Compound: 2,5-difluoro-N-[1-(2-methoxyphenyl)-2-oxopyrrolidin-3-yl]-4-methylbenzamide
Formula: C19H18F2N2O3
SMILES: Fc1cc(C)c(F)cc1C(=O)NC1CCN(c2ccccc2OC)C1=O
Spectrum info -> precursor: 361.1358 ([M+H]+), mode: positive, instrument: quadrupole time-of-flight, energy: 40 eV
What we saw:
Peak  m/z (Th)  Intensity (%)  label
1  120.045  7  C7H6NO+
2  121.053  15  C7H7NO+
3  127.036  8  C7H5F2+
4  130.066  10
5  131.073  6  C9H9N+
6  134.060  3  C8H8NO+
7  136.076  33
8  147.069  8
9  149.048  3  C8H7NO2+
10  155.031  100  C8H5F2O+
11  162.056  6
12  162.092  52
13  175.064  2
14  190.087  14
Collision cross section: 183.0
